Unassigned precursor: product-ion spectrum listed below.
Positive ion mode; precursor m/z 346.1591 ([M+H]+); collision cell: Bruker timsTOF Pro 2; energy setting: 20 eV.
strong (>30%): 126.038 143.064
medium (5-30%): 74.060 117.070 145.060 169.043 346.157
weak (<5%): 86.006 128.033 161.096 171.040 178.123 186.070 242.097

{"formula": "C18H23N3O2S", "groups": "urea, benzene ring, thiazole", "smiles": "CCC(NC(=O)NC1CCOC(c2ccccc2)C1)c1nccs1"}
